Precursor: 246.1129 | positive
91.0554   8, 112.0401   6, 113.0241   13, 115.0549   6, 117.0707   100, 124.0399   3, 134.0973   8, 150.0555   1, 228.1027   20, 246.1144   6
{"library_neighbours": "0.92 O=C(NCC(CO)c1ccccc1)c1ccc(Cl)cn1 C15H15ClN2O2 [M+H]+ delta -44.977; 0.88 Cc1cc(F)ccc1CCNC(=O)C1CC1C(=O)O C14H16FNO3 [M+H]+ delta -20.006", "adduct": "[M+H]+", "formula": "C14H15NO3", "fragments": "228.1027 C14H14NO2+, 117.0707 C9H9+, 113.0241 C5H5O3+", "diagnostic_ions": "91.0554 = benzyl/tropylium", "smiles": "O=C(O)C1CC1C(=O)NCC1Cc2ccccc21", "instrument": "Bruker timsTOF Pro 2", "collision_energy": "20 eV", "ccs": "157.1"}
